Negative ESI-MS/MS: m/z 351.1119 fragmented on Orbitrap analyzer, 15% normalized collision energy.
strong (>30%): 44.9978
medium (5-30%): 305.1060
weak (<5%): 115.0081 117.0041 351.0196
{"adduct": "[M+HCOO]-", "candidate_formulas": "C16H19ClN2O2 (+0.6 ppm), C11H22ClF3N2S (-2.4 ppm), C14H15FN4O3 (+2.9 ppm), C13H20ClFN2O3 (-3.1 ppm); 22 CHNOPSFCl formulas within 5 ppm", "formula": "C16H19ClN2O2", "fragments": "305.1060 C16H18ClN2O2-", "smiles": "Cn1cccc1C(O)CCNC(=O)Cc1ccccc1Cl"}
